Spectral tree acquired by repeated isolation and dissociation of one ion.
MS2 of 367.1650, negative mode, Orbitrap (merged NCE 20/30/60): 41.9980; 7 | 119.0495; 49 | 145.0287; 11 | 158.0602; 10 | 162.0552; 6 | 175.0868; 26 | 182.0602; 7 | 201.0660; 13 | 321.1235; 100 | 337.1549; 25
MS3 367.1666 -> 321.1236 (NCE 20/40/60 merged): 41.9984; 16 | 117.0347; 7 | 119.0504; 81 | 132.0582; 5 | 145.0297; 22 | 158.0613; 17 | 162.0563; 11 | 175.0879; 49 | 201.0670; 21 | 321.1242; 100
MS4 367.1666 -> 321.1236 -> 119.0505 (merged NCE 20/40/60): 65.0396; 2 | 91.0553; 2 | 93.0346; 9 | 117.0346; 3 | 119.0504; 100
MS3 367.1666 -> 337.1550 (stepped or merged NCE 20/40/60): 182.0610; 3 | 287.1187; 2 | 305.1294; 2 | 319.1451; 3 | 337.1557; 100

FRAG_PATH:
C21H23N2O4- -(C2H6O)-> C19H17N2O3- -(C11H10N2O2)-> C8H7O-
C21H23N2O4- -(CH2O)-> C20H21N2O3-
- In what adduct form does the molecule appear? [M-H]-
- Molecular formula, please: C21H24N2O4
- Structure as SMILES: C1C(=CC)C2CC3(O)c4[nH]c5ccccc5c4CC(N13)C2(CO)C(=O)OC
- Library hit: 19Z-16-epi-Voacarpine
